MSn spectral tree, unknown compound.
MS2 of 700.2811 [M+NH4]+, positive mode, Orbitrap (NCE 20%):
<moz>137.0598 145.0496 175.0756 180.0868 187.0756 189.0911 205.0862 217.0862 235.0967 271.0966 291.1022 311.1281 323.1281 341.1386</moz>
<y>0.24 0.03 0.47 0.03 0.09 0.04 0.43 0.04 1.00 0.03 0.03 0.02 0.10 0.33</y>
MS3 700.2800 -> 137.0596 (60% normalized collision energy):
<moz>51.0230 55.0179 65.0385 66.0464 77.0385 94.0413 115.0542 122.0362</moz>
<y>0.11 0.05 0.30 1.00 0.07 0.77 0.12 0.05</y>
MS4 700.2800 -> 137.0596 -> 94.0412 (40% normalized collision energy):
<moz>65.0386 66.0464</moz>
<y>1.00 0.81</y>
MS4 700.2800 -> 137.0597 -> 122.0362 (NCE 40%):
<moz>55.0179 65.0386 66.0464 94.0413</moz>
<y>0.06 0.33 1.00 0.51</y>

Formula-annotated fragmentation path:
C32H46NO16+ -(C24H37NO14)-> C8H9O2+ -(C2H3O)-> C6H6O+
C32H46NO16+ -(C24H37NO14)-> C8H9O2+ -(CH3)-> C7H6O2+
{"formula": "C32H42O16", "class": "Lignans, neolignans and related compounds > Lignan glycosides", "smiles": "C(O)C1OC(Oc2ccc(C3OCC4C(c5ccc(OC6OC(CO)C(O)C(O)C6O)c(OC)c5)OCC34)cc2OC)C(O)C(O)C1O", "name": "Pinoresinol diglucoside"}
